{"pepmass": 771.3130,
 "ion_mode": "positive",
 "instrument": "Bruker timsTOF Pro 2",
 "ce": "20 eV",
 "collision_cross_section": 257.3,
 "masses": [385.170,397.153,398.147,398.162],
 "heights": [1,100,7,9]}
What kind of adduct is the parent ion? [2M+Na]+
So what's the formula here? C23H22N2O3
Main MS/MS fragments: 397.153 C23H22N2NaO3+
